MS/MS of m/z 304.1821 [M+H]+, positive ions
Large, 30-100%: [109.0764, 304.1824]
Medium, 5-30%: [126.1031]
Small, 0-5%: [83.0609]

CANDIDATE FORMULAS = C17H22FN3O (+0.4 ppm), C14H23F2N3O2 (-3.3 ppm), C7H23F2N9S (-5.6 ppm), C12H25N5O2S (+6.4 ppm), C11H24F3N3O3 (-7.1 ppm); 16 CHNOPSFCl formulas within 10 ppm
FORMULA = C17H22FN3O
PRECURSOR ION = C17H23FN3O+
FRAGMENTS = 126.1031 C6H12N3+; 109.0764 C6H9N2+
RDBE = 8
GROUPS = amide; benzene ring; imidazole; aryl fluoride
SMILES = CC(CC(=O)NC(C)c1nccn1C)Cc1cccc(F)c1
NAME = 4-(3-fluorophenyl)-3-methyl-N-[1-(1-methyl-1H-imidazol-2-yl)ethyl]butanamide
INSTRUMENT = Bruker timsTOF Pro 2
COLLISION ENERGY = 20 eV
CCS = 165.8
